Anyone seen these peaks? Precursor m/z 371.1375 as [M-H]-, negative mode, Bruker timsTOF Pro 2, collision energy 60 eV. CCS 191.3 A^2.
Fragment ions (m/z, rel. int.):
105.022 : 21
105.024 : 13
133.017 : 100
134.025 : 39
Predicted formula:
C18H20N4O5
Structure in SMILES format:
C(#N)c1ccc(OCC(=O)N(C)CC(=O)Nc2cc(C)on2)c(OCC)c1
